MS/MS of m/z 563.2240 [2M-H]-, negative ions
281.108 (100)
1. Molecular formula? C12H18N4O2S
2. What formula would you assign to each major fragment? 281.108 C12H17N4O2S-
3. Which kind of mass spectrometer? Bruker timsTOF Pro 2
4. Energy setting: 20 eV
5. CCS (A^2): 231.2
